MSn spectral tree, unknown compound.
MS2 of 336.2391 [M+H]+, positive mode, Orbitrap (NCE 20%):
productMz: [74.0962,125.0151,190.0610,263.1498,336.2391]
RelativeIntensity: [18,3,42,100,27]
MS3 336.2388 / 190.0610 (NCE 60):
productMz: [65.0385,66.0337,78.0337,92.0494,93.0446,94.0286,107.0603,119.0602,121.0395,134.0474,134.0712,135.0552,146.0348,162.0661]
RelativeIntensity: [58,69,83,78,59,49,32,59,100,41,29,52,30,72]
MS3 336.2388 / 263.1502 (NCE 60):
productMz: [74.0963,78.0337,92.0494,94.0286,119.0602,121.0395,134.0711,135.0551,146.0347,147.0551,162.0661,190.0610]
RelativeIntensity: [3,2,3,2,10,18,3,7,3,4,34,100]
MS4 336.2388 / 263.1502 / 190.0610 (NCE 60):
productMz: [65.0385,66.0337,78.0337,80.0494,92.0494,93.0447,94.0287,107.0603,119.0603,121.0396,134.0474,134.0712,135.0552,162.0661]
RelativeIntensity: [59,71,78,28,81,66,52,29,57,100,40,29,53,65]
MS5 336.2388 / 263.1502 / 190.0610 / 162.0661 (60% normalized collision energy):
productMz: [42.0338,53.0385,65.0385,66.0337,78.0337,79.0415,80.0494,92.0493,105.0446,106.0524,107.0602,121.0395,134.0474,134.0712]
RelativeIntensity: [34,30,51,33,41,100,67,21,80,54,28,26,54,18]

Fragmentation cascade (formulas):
C17H30N5O2+, minus C8H22N2 gives C9H8N3O2+
C17H30N5O2+, minus C4H11N gives C13H19N4O2+, minus C4H11N gives C9H8N3O2+, minus CO gives C8H8N3O+
Q: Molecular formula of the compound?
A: C17H29N5O2
Q: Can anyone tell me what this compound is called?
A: N'-(5-{[(diethylamino)carbonyl]amino}-2,6-dimethyl-3-pyridinyl)-N,N-diethylurea
Q: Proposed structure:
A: CCN(CC)C(=O)Nc1cc(NC(=O)N(CC)CC)c(C)nc1C
